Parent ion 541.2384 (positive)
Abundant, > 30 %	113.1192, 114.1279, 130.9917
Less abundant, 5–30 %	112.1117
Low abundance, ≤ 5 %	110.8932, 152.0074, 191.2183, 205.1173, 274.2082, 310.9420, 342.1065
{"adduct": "[2M+H]+", "formula": "C11H18N4O2S", "fragments": "130.9917 C3H3N2O2S+, 114.1279 C7H16N+, 113.1192 C7H15N+", "name": "N-(1-cyano-1-propylbutyl)-1H-imidazole-4-sulfonamide", "smiles": "O=S(=O)(NC(C#N)(CCC)CCC)c1c[nH]cn1", "instrument": "Bruker timsTOF Pro 2", "collision_energy": "60 eV", "ccs": "223.9"}
